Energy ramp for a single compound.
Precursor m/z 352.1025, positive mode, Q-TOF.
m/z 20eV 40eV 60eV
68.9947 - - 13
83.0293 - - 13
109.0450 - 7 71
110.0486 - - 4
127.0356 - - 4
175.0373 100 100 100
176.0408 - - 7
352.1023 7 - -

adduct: [M+H]+
formula: C15H12F3N5O2
smiles: Cn1nnc2c(C(=O)NCc3ccc(OC(F)(F)F)cc3)ccnc21
